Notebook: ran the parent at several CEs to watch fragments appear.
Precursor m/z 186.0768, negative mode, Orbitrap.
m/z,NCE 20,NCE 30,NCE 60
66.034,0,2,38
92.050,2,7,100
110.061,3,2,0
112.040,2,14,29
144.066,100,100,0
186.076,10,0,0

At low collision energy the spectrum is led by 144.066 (C6H10NO3-); at high energy, 92.050 (C6H6N-) takes over.
{"adduct": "[M-H]-", "fragments": "144.066 C6H10NO3-, 92.050 C6H6N-, 66.034 C4H4N-", "formula": "C8H13NO4", "smiles": "COC1CC(C(=O)O)N(C(C)=O)C1"}
